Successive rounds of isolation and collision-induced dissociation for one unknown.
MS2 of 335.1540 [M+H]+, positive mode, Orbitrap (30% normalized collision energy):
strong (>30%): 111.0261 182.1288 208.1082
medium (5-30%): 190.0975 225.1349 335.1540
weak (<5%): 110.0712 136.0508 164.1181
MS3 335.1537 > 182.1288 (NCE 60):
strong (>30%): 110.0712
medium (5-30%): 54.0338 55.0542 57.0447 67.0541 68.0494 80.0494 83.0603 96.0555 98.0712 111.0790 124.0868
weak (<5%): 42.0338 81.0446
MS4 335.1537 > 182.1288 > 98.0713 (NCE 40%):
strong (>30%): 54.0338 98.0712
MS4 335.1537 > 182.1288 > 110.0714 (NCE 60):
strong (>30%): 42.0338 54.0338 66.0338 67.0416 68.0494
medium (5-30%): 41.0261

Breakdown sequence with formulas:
C16H23N4O2S+ -(C7H7NOS)-> C9H16N3O+ -(C5H8O)-> C4H8N3+
C16H23N4O2S+ -(C7H7NOS)-> C9H16N3O+ -(C4H8O)-> C5H8N3+
1. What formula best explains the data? C16H22N4O2S
2. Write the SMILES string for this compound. CC(NC(=O)Nc1cc(C2CCCOC2)nn1C)c1cccs1
